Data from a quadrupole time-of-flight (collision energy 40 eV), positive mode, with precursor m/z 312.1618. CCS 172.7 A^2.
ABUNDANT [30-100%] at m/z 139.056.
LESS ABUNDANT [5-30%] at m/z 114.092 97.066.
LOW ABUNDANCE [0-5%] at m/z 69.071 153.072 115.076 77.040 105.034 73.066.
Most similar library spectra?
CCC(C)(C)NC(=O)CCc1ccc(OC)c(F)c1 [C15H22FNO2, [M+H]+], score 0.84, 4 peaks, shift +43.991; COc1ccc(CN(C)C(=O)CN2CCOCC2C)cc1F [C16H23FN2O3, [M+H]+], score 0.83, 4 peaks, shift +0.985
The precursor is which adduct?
[M+H]+
Formulas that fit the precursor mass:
C14H27F2NS2 (-2.5 ppm), C16H22FNO4 (+4.0 ppm), C14H24F3NOS (+4.7 ppm), C11H23ClFN5O2 (+6.7 ppm); 26 CHNOPSFCl formulas within 10 ppm
So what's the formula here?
C16H22FNO4
Which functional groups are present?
carboxylic acid; amide; methoxy; benzene ring; aryl fluoride
Please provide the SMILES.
COc1ccc(CCC(=O)NC(C)(C)CCC(=O)O)cc1F
